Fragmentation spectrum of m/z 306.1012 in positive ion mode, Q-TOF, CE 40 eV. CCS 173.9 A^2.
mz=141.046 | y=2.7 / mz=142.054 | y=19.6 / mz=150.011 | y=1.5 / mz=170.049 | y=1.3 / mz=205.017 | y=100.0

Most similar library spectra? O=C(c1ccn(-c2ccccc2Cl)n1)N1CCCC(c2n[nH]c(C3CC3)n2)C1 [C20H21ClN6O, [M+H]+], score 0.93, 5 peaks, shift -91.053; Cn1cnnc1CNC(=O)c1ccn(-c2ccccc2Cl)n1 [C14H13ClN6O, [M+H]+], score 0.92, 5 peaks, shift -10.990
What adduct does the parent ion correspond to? [M+H]+
What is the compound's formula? C15H16ClN3O2
MS2 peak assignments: 205.017 C10H6ClN2O+
Enter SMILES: COCC1(NC(=O)c2ccn(-c3ccc(Cl)cc3)n2)CC1
Known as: 1-(4-chlorophenyl)-N-[1-(methoxymethyl)cyclopropyl]-1H-pyrazole-3-carboxamide
